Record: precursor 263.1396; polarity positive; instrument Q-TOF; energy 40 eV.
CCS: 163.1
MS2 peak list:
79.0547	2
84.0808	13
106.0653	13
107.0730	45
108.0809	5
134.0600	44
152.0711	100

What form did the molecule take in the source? [M+H]+. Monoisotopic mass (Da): 262.1317. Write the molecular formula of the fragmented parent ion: C14H19N2O3+. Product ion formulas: 152.0711 C8H10NO2+; 134.0600 C8H8NO+; 107.0730 C7H9N+. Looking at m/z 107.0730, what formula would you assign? C7H9N+. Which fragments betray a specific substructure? 84.0808 = tetrahydropyridinium (piperidine type). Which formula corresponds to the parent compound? C14H18N2O3. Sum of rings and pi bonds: 7. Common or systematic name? 1-[2-(6-methylpyridin-3-yl)acetyl]piperidine-2-carboxylic acid. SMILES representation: Cc1ccc(CC(=O)N2CCCCC2C(=O)O)cn1.
